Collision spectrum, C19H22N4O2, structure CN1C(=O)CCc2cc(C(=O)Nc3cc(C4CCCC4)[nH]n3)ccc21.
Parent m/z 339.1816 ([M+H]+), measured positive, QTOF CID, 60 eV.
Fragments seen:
mz,intensity,formula
91.055,17,C7H7+
105.071,5,C8H9+
115.055,13,C9H7+
117.058,44,C8H7N+
120.082,5,C8H10N+
130.066,6,C9H8N+
131.074,10,C9H9N+
132.082,51,C9H10N+
142.066,16,C10H8N+
160.076,40,C10H10NO+
188.072,100,C11H10NO2+
321.172,7,C19H21N4O+
Collision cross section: 193.6
